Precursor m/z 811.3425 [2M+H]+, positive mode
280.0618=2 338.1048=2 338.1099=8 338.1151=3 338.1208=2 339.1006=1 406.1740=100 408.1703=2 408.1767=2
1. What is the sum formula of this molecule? C21H22F3N3O2
2. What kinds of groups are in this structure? amide, benzene ring, trifluoromethyl
3. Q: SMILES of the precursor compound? C=CCN(C(=O)c1nn(-c2ccccc2C(F)(F)F)c(C)cc1=O)C1CCCC1
4. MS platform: Bruker timsTOF Pro 2
5. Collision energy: 40 eV
6. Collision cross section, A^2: 277.6
